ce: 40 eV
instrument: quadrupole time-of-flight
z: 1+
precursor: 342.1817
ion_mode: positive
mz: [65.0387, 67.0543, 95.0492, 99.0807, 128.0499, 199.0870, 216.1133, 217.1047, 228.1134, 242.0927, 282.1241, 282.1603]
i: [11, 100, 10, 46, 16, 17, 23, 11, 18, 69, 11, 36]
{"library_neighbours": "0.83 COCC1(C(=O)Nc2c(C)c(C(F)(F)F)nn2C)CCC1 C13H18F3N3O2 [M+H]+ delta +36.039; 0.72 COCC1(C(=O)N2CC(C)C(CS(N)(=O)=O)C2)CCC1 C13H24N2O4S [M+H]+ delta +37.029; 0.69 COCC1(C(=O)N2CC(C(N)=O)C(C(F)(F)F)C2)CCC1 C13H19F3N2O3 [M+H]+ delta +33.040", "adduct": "[M+H]+", "neutral_mass": "341.1739", "formula": "C19H23N3O3", "smiles": "CCNC(=O)c1cc(NC(=O)C2(COC)CCC2)nc2ccccc12", "name": "N-ethyl-2-[1-(methoxymethyl)cyclobutaneamido]quinoline-4-carboxamide"}
